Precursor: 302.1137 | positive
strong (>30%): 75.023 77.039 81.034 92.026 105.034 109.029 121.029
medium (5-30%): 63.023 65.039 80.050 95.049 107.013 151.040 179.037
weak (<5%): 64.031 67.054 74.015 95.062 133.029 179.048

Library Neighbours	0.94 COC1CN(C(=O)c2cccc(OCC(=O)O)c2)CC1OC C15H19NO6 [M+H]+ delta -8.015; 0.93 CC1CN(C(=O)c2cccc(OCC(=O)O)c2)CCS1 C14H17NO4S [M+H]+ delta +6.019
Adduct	[M+H]+
Formula	C15H15N3O4
Groups	carboxylic acid; amide; benzene ring; pyrazole
Smiles	O=C(O)COc1cccc(C(=O)N2CCc3[nH]ncc3C2)c1
Name	2-(3-{1H,4H,5H,6H,7H-pyrazolo[4,3-c]pyridine-5-carbonyl}phenoxy)acetic acid
Instrument	Bruker timsTOF Pro 2
Collision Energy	60 eV
Ccs	170.5
